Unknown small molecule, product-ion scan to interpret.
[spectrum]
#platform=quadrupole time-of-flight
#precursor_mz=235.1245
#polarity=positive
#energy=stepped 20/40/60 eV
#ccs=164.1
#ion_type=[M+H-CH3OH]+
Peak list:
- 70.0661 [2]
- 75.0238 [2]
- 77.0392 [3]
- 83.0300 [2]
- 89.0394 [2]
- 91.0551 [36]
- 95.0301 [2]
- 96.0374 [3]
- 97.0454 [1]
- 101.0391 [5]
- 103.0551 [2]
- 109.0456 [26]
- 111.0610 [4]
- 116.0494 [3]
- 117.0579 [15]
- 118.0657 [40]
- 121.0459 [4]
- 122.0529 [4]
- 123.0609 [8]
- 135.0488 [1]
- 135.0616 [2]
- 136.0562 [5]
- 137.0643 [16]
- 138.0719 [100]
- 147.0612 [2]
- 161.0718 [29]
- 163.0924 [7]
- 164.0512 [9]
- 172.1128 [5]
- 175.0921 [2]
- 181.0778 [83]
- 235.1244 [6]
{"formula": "C14H19FN2O2", "smiles": "COCc1cc(CNC(=O)NCC2CC2)ccc1F", "name": "3-(cyclopropylmethyl)-1-{[4-fluoro-3-(methoxymethyl)phenyl]methyl}urea"}
